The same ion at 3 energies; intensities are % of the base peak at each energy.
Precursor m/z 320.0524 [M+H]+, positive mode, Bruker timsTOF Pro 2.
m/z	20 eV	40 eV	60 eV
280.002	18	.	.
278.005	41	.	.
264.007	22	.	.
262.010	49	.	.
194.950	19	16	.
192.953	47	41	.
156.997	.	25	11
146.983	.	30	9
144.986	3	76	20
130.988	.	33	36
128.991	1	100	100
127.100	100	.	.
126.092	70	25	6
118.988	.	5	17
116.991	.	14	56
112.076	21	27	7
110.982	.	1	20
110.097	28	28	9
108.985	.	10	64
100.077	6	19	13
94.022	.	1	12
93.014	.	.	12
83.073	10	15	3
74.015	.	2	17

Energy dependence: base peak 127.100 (C7H13NO+) at low CE -> 128.991 (C6H3ClF+) at high CE.
FRAGMENTS: 278.005 C10H10ClFNO3S+; 262.010 C10H10ClFNO2S+; 192.953 C6H3ClFO2S+; 156.997 C6H5O3S+; 128.991 C6H3ClF+; 127.100 C7H13NO+; 126.092 C7H12NO+; 112.076 C6H10NO+
FORMULA: C13H15ClFNO3S
SMILES: C=CCOC1CCN(S(=O)(=O)c2c(F)cccc2Cl)C1
